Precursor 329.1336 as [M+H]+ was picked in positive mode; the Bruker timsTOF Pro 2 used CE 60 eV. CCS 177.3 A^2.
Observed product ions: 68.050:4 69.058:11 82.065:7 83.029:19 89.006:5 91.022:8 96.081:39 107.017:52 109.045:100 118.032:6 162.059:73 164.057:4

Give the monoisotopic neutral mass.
328.1257
Formulas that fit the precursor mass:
C15H21FN2O3S (+1.9 ppm), C13H26FO4PS (-3.1 ppm), C18H20N2O2S (+5.4 ppm); 59 CHNOPSFCl formulas within 10 ppm
Formula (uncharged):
C15H21FN2O3S
Report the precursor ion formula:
C15H22FN2O3S+
Label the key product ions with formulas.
162.059 C6H12NO2S+, 118.032 C4H8NOS+, 109.045 C7H6F+, 107.017 C3H7O2S+, 96.081 C6H10N+, 91.022 C3H7OS+, 82.065 C5H8N+, 69.058 C4H7N+
Informative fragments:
109.045 = fluorobenzyl
Resolved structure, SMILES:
CN(Cc1ccc(F)cc1)C(=O)CN1CCCS(=O)(=O)CC1
